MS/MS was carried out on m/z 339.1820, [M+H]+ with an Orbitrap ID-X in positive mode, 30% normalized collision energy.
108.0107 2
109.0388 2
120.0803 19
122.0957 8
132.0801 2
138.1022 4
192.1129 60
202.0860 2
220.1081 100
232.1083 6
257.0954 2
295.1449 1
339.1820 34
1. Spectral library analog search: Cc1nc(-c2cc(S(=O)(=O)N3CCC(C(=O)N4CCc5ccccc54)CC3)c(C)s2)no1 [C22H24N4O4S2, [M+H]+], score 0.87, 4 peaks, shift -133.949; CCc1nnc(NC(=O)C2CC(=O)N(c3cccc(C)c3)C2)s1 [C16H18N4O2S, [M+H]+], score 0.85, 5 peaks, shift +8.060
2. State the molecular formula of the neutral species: C19H22N4O2
3. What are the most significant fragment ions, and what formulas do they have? 232.1083 C12H14N3O2+; 220.1081 C11H14N3O2+; 192.1129 C10H14N3O+; 138.1022 C7H12N3+; 122.0957 C8H12N+; 120.0803 C8H10N+
4. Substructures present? amide, lactam, benzene ring, pyrazole
5. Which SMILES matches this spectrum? c12nn(C)c(NC(=O)C3CC(=O)N(c4ccc(C)cc4)C3)c1CCC2
